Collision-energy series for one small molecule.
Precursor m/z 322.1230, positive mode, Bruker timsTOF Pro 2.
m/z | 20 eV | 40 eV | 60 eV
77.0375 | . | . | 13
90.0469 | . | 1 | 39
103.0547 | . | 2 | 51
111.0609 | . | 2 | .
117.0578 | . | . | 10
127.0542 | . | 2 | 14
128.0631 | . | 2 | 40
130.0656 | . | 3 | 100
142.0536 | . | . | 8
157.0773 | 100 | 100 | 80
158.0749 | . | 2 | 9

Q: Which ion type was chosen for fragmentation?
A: [M+H]+
Q: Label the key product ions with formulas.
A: 157.0773 C10H9N2+; 90.0469 C7H6+; 77.0375 C6H5+
Q: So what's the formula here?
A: C15H19N3O3S
Q: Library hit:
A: N,N-dimethyl-2-{[4-(1H-pyrazol-1-yl)phenyl]methanesulfonyl}propanamide
Q: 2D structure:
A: CC(C(=O)N(C)C)S(=O)(=O)Cc1ccc(-n2cccn2)cc1
